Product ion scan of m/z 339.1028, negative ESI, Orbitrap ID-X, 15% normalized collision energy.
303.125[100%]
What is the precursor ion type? [M+Cl]-. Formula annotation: C18H16N4O. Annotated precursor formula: C18H16ClN4O-. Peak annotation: 303.125 C18H15N4O-. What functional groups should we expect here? amide, benzene ring, pyridine, pyrimidine. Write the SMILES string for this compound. O=C(CCc1ccccc1)Nc1cnc(-c2cccnc2)nc1. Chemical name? 3-PHENYL-N-[2-(PYRIDIN-3-YL)PYRIMIDIN-5-YL]PROPANAMIDE.
